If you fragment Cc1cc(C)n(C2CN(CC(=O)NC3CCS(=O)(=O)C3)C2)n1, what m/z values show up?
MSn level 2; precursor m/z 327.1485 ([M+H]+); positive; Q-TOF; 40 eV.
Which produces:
97.0772: 30 (C5H9N2+); 109.0768: 16 (C6H9N2+); 123.0924: 13 (C7H11N2+); 135.0926: 42 (C8H11N2+); 148.0437: 100 (C5H10NO2S+); 153.1031: 29 (C8H13N2O+); 164.1188: 28 (C9H14N3+); 182.1290: 15; 231.0803: 10 (C9H15N2O3S+); 235.1563: 84 (C12H19N4O+); 327.1486: 39 (C14H23N4O3S+)
Collision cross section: 254.3
